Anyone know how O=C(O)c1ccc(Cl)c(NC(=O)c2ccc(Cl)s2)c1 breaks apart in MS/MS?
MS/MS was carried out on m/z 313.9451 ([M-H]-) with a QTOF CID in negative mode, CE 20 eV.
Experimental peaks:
233.979 100 C11H5ClNOS-
195.981 95 C8H3ClNO3-
313.946 64 C12H6Cl2NO3S-
151.991 42 C7H3ClNO-
277.970 35 C12H5ClNO3S-
116.957 8 C4H2ClS-
Collision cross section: 162.7
